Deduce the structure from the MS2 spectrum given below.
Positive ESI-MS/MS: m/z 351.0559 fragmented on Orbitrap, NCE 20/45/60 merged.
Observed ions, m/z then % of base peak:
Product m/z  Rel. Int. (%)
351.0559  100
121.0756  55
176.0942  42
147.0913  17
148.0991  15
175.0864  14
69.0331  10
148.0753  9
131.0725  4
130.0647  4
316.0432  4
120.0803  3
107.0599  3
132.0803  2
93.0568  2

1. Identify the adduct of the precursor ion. [M+H]+
2. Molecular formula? C16H15ClN2O3S
3. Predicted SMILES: O=C1CCCN1c1cccc(NS(=O)(=O)c2cccc(Cl)c2)c1
